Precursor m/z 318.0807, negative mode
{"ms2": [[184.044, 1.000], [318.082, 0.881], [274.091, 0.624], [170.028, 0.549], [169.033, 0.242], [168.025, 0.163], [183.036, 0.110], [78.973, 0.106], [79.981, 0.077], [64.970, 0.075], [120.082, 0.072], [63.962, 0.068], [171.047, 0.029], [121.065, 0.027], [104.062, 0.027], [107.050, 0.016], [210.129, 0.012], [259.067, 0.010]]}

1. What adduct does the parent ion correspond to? [M-H-H2O]-
2. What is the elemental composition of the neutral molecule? C16H19NO5S
3. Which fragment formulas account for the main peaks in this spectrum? 274.091 C15H16NO2S-; 184.044 C8H10NO2S-; 183.036 C8H9NO2S-; 169.033 C8H9O2S-; 168.025 C8H8O2S-; 120.082 C8H10N-; 64.970 HO2S-; 63.962 O2S-
4. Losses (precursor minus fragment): CO2 (carbon dioxide) to 274.091
5. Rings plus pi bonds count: 8
6. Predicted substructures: carboxylic acid, amide, sulfone, benzene ring
7. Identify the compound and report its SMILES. c1ccc(CS(C)(=O)=O)c(CNC(=O)C2(C(=O)O)CC=CC2)c1
8. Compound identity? 1-({[2-(methanesulfonylmethyl)phenyl]methyl}carbamoyl)cyclopent-3-ene-1-carboxylic acid
9. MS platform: Bruker timsTOF Pro 2
10. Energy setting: stepped 20/40/60 eV
11. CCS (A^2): 172.3
